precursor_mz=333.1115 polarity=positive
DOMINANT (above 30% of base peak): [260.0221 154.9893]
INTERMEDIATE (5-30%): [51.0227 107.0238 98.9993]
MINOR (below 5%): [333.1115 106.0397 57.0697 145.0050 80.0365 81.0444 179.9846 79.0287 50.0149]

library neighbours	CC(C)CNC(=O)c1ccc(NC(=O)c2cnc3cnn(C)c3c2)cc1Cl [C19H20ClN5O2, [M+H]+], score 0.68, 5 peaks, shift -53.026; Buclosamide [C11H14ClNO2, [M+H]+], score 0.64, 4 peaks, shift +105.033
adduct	[M+H]+
formula	C16H17ClN4O2
smiles	Clc1cc(NC(=O)c2ccnnc2)ccc1C(=O)NCC(C)C
instrument	Orbitrap ID-X
collision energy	merged NCE 20/30/60
